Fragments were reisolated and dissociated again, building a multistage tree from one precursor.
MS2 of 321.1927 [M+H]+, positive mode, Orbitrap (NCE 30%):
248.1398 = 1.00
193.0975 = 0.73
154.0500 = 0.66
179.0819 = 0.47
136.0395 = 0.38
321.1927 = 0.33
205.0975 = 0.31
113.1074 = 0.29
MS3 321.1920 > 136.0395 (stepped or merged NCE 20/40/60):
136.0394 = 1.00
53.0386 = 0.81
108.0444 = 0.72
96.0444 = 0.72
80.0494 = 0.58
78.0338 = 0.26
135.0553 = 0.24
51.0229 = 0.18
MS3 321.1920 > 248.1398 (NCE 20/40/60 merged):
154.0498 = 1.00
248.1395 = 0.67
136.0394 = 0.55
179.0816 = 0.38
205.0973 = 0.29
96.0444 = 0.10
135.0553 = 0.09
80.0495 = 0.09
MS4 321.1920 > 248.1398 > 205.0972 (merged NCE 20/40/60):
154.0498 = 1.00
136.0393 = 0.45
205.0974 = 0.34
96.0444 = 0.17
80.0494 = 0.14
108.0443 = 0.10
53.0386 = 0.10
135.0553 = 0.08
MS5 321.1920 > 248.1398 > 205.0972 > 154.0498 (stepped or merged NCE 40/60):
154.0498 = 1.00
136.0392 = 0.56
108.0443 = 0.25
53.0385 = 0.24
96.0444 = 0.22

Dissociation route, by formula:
C16H25N4O3+ -(C9H19N3O)-> C7H6NO2+
C16H25N4O3+ -(C3H7NO)-> C13H18N3O2+ -(C2H5N)-> C11H13N2O2+
{"formula": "C16H24N4O3", "smiles": "CCNC(=O)CN1CCCN(C(=O)c2cccn(C)c2=O)CC1", "name": "N-ethyl-2-[4-(1-methyl-2-oxo-1,2-dihydropyridine-3-carbonyl)-1,4-diazepan-1-yl]acetamide"}
